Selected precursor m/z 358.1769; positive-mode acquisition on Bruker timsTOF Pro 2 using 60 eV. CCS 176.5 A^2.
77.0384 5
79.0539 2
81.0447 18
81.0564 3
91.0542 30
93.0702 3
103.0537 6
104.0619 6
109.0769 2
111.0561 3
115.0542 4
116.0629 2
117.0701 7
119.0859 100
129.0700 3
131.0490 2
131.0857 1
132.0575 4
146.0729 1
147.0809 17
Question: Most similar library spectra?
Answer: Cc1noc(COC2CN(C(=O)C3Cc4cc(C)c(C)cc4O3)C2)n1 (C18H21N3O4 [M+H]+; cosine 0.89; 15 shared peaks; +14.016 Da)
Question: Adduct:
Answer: [M+H]+
Question: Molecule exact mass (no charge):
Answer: 357.1689
Question: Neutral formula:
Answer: C19H23N3O4
Question: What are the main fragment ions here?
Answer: 119.0859 C9H11+; 91.0542 C7H7+; 81.0447 C4H5N2+
Question: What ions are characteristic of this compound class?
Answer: 91.0542 = benzyl/tropylium; 77.0384 = phenyl
Question: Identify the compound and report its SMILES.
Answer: CCc1noc(COC2CN(C(=O)C3Cc4cc(C)c(C)cc4O3)C2)n1
Question: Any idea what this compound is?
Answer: 5-({[1-(5,6-dimethyl-2,3-dihydro-1-benzofuran-2-carbonyl)azetidin-3-yl]oxy}methyl)-3-ethyl-1,2,4-oxadiazole
